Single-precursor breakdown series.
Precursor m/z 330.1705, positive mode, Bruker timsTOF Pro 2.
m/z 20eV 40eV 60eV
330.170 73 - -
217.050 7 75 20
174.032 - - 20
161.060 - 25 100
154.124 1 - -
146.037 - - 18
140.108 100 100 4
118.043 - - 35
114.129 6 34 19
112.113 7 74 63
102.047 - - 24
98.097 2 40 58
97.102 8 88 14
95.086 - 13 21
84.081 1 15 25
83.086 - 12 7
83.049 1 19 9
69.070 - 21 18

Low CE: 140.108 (C8H14NO+) most intense. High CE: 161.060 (C10H9O2+) most intense.
How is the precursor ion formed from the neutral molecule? [M+H]+
Q: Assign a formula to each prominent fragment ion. 217.050 C12H9O4+; 161.060 C10H9O2+; 146.037 C9H6O2+; 140.108 C8H14NO+; 118.043 C8H6O+; 114.129 C7H16N+; 112.113 C7H14N+; 102.047 C8H6+
Composition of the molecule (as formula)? C19H23NO4
Structure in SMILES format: COc1ccc2c(CC(=O)N3CC(C)CC(C)C3)cc(=O)oc2c1
